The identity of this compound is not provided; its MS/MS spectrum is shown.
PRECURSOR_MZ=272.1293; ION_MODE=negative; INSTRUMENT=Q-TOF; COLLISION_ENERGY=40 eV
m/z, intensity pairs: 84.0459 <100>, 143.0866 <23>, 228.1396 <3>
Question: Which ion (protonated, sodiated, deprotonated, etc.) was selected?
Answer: [M-H]-
Question: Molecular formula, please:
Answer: C16H19NO3
Question: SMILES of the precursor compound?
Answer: N(C(=O)C1CC1C(=O)O)C1c2cc(C)ccc2CC1C
Question: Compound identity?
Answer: 2-[(2,6-dimethyl-2,3-dihydro-1H-inden-1-yl)carbamoyl]cyclopropane-1-carboxylic acid
